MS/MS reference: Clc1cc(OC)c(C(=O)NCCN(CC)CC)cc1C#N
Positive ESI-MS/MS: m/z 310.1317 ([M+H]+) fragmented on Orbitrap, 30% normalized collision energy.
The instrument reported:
strong at m/z 237.043.
medium at m/z 194.001, 74.096.
weak at m/z 310.132.
